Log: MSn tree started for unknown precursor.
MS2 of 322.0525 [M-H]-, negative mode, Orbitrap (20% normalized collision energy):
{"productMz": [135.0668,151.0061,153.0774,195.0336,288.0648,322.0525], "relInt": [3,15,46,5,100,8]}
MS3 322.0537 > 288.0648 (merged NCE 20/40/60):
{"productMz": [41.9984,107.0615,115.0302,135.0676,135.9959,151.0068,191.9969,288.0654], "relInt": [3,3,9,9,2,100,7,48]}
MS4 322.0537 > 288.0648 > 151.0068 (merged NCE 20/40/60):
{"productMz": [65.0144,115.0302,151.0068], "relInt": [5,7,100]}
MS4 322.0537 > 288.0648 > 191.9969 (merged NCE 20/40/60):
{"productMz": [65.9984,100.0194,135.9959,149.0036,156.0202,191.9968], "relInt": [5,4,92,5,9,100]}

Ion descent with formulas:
C13H13ClN5OS- -(H2S)-> C13H11ClN5O-
What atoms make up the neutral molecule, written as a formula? C13H14ClN5OS
Inferred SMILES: Cc1nn(C)cc1C(=O)NNC(=S)Nc1ccc(Cl)cc1
